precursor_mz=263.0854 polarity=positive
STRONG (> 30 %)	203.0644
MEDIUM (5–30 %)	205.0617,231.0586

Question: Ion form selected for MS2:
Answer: [M+H]+
Question: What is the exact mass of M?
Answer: 262.0776
Question: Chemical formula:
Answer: C13H14N2O2S
Question: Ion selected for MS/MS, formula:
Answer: C13H15N2O2S+
Question: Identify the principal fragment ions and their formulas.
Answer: 231.0586 C12H11N2OS+, 203.0644 C11H11N2S+
Question: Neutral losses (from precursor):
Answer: CH4O (methanol) to 231.0586
Question: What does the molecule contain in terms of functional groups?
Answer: amide, methoxy, benzene ring, thiazole
Question: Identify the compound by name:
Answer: 2-methoxy-N-(4-methyl-1,3-thiazol-2-yl)-2-phenylacetamide
Question: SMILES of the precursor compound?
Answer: COC(C(=O)Nc1nc(C)cs1)c1ccccc1
Question: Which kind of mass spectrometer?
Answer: Bruker timsTOF Pro 2
Question: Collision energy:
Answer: 20 eV
Question: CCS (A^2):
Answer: 160.1
